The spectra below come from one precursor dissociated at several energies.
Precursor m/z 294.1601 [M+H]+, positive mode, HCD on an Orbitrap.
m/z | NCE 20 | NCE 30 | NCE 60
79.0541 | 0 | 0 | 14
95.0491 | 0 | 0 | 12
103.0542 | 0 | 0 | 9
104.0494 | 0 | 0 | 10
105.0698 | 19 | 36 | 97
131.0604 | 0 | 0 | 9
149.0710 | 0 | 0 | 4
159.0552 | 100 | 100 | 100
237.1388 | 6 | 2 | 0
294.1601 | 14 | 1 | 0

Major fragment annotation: 159.0552 C9H7N2O+; 105.0698 C8H9+; 79.0541 C6H7+
What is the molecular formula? C18H19N3O
Structure, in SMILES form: Cc1cccc(CN(C)C(=O)c2cnn3ccc(C)cc23)c1
